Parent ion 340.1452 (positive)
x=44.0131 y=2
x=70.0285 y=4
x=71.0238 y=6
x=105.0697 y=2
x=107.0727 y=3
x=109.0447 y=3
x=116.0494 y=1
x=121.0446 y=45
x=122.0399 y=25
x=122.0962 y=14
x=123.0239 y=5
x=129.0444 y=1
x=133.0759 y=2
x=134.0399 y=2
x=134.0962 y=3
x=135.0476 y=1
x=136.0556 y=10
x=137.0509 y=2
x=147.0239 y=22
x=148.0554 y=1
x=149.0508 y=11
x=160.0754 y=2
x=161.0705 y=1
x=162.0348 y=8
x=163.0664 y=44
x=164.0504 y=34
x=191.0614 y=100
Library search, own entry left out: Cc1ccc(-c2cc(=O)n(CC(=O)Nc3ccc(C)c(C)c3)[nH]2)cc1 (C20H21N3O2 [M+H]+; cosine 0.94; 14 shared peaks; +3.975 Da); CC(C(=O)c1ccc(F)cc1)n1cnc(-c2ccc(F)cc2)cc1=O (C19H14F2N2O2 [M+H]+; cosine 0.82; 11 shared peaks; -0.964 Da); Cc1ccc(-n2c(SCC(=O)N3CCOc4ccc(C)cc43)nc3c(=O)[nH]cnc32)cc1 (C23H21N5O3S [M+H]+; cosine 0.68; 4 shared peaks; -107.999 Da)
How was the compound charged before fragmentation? [M+H]+
What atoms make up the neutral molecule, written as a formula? C19H18FN3O2
Identify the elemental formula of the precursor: C19H19FN3O2+
What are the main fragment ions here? 191.0614 C10H8FN2O+; 163.0664 C9H8FN2+; 122.0962 C8H12N+
Substructure-indicative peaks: 109.0447 = fluorobenzyl
Double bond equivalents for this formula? 12
Structure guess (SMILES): O=c1cc(-c2ccc(F)cc2)[nH]n1CC(=O)Nc1cc(C)ccc1C
Compound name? N-(2,5-DIMETHYLPHENYL)-2-[3-(4-FLUOROPHENYL)-5-OXO-2,5-DIHYDRO-1H-PYRAZOL-1-YL]ACETAMIDE
Which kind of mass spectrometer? Orbitrap ID-X
Energy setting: NCE 60%
